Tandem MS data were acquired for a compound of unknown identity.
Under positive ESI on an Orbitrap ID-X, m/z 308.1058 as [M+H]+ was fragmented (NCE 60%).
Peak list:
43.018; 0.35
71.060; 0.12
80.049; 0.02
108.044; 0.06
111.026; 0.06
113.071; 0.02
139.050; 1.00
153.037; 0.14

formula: C14H17N3O3S
rdbe: 8
smiles: COc1nn(C)cc1C(=O)NCCc1ccc(C(C)=O)s1
name: N-(2-(5-acetylthiophen-2-yl)ethyl)-3-methoxy-1-methyl-1H-pyrazole-4-carboxamide
